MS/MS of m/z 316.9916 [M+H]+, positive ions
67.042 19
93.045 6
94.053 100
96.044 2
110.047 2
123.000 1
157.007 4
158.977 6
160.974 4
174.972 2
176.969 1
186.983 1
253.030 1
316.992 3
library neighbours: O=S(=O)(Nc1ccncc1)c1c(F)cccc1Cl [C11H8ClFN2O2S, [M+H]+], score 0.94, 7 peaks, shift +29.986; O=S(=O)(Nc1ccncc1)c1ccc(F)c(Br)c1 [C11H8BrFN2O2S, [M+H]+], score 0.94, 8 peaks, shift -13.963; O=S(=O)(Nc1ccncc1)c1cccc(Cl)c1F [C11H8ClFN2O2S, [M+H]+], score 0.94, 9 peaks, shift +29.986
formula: C12H10Cl2N2O2S
smiles: Cc1cc(S(=O)(=O)Nc2ccncc2)c(Cl)cc1Cl
instrument: Bruker timsTOF Pro 2
collision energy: 40 eV
ccs: 169.6
